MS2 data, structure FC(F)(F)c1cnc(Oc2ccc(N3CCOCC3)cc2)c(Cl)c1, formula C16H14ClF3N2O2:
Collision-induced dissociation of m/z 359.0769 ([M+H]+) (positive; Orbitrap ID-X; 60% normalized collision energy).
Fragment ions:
strong (>30%): 105.057 [C7H7N+] 117.057 [C8H7N+] 118.065 [C8H8N+] 119.072 [C8H9N+] 132.080 [C9H10N+]
medium (5-30%): 57.070 [C4H9+] 89.038 [C7H5+] 91.054 104.049 [C7H6N+] 116.049 [C8H6N+] 134.060 [C8H8NO+] 144.080 [C10H10N+] 162.091 [C10H12NO+] 163.099 [C10H13NO+] 315.050 [C14H11ClF3N2O+]
